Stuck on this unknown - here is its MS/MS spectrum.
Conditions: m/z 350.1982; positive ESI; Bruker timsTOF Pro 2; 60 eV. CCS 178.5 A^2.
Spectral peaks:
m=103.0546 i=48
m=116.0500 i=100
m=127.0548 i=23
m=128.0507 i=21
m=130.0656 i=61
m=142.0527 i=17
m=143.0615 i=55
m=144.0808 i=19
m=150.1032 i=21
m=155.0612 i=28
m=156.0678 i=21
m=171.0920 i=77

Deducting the [M+H]+ adduct from the precursor gives 350.1982 - 1.0073 = 349.1909 Da.
Neutral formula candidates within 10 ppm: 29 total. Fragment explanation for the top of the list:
C17H24FN5O2 -1.4 ppm, 100%
C20H23N5O +1.9 ppm, 100%
C18H28N3O2P -2.8 ppm, 100%
C19H28ClN3O -3.3 ppm, 94%
C17H27N5OS -7.8 ppm, 100%
Rather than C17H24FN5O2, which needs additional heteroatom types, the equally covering C20H23N5O is selected (+1.9 ppm, RDBE 12).
The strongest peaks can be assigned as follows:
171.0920 C11H11N2+, loss of C9H13N3O
155.0612 C10H7N2+, loss of C10H17N3O
143.0615 C9H7N2+, loss of C11H17N3O
130.0656 C9H8N+, loss of C11H16N4O
127.0548 C10H7+, loss of C10H17N5O
116.0500 C8H6N+, loss of C12H18N4O
103.0546 C8H7+, loss of C12H17N5O
Which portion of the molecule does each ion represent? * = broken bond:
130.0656 *CC(*)c1cccc(C#N)c1
116.0500 *C(*)c1cccc(C#N)c1
Record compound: 3-{4-[(4,5-dicyclopropyl-4H-1,2,4-triazol-3-yl)methyl]morpholin-2-yl}benzonitrile [C20H23N5O] N#Cc1cccc(C2CN(Cc3nnc(C4CC4)n3C3CC3)CCO2)c1
